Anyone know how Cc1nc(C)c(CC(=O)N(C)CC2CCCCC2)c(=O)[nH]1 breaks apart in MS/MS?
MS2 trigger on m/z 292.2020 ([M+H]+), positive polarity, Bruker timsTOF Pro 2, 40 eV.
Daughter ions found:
{"mz": [96.0450, 165.0665, 137.0714, 128.1438, 97.1018], "intensity": [100, 57, 38, 11, 5], "assignment": ["C5H6NO+", "C8H9N2O2+", "C7H9N2O+", "C8H18N+", "C7H13+"]}
